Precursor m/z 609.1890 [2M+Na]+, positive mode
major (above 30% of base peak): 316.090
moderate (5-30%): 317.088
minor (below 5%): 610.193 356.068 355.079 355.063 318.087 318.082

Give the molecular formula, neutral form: C14H16FN3OS
Which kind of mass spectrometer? Bruker timsTOF Pro 2
Which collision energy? 20 eV
CCS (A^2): 229.3
